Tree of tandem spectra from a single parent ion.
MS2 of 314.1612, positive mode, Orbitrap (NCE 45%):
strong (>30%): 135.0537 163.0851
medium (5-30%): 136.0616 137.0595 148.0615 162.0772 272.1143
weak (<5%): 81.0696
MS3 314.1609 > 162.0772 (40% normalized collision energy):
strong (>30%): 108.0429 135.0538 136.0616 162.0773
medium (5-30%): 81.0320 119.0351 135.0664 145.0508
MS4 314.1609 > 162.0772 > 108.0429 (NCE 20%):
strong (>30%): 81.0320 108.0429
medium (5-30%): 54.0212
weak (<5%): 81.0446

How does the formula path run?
C16H20N5O2+ -(C9H12O2)-> C7H8N5+
- Adduct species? [M+H]+
- Molecular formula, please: C16H19N5O2
- Annotation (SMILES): c1cc(OCCn2cnc3c(N)ncnc32)ccc1OC(C)C
